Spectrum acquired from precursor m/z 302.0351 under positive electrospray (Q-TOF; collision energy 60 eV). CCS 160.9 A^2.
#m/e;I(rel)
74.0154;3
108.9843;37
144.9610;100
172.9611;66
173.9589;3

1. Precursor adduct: [M+H]+
2. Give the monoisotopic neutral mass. 301.0272
3. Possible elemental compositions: C13H13Cl2NO3 (+1.9 ppm), C9H14ClF2N3S2 (-2.5 ppm), C9H5F6N3O2 (-2.6 ppm); 58 CHNOPSFCl formulas within 10 ppm
4. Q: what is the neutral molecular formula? C13H13Cl2NO3
5. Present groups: carboxylic acid, amide, benzene ring, aryl chloride
6. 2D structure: O=C(NC1(C(=O)O)CCCC1)c1cc(Cl)ccc1Cl
